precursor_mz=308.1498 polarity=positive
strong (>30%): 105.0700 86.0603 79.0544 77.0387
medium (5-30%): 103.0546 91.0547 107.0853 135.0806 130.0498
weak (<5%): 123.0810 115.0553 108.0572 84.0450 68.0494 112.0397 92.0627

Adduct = [M+H]+
Neutral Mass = 307.1420
Candidate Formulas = C17H25NS2 (-1.0 ppm), C12H17F4N5 (+1.7 ppm), C16H21NO5 (+1.8 ppm), C14H26FNOS2 (-4.8 ppm); 24 CHNOPSFCl formulas within 10 ppm
Formula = C16H21NO5
Diagnostic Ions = 77.0387 = phenyl
Smiles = Cc1ccc(OCCC(=O)N2CCOCC2C(=O)O)cc1C
Instrument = Bruker timsTOF Pro 2
Collision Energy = 60 eV
Ccs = 176.7
